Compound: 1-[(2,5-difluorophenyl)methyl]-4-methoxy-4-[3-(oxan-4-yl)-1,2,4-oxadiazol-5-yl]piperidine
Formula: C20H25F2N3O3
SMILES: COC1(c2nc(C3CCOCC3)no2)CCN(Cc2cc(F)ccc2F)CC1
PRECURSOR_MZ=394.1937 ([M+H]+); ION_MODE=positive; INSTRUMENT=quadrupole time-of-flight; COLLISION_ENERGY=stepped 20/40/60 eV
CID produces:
strong (>30%): 127.0364 [C7H5F2+] 394.1958 [C20H26F2N3O3+]
medium (5-30%): 98.0607 123.0560 156.0629 [C8H8F2N+] 240.1206 [C13H16F2NO+] 362.1687 [C19H22F2N3O2+]
weak (<5%): 190.0873 208.0947 [C12H12F2N+]
